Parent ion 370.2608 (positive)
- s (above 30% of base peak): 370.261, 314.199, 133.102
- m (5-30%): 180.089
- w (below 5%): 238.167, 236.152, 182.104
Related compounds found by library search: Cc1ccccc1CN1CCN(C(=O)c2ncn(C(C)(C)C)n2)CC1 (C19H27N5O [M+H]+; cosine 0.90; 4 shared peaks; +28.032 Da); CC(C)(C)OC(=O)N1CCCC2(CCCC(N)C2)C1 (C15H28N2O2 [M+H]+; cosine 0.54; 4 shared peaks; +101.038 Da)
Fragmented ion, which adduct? [M+H]+
Formulas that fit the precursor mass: C21H31N5O (+1.8 ppm), C20H35NO5 (+5.4 ppm), C15H36ClN5O3 (+7.7 ppm); 19 CHNOPSFCl formulas within 10 ppm
Formula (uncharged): C21H31N5O
Annotation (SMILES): CC(C)c1ccc(CN2CCN(C(=O)c3ncn(C(C)(C)C)n3)CC2)cc1
MS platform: Bruker timsTOF Pro 2
Which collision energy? 20 eV
Collision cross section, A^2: 206.9
